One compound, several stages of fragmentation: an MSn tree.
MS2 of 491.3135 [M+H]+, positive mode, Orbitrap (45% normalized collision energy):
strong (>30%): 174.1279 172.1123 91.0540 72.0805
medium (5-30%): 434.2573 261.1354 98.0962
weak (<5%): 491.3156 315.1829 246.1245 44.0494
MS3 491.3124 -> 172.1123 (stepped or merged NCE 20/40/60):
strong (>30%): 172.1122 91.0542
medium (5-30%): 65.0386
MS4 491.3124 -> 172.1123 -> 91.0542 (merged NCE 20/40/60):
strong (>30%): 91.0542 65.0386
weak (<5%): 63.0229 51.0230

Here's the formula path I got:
C28H39N6O2+ -(C16H25N5O2)-> C12H14N+ -(C5H7N)-> C7H7+
Formula: C28H38N6O2
Smiles: COc1cc2nc(N3CCCN(C)CC3)nc(NC3CCN(Cc4ccccc4)CC3)c2cc1OC
